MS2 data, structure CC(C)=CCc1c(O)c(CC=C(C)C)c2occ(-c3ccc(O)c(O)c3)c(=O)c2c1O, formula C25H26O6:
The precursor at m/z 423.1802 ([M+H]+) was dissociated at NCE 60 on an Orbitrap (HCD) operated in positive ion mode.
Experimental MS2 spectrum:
311.0555 (999), 293.0454 (27), 283.0601 (23), 255.0654 (36), 227.0707 (40), 195.0291 (207), 181.0652 (29), 177.0187 (110), 137.0235 (39), 135.0443 (42), 117.0336 (22), 109.0286 (50)
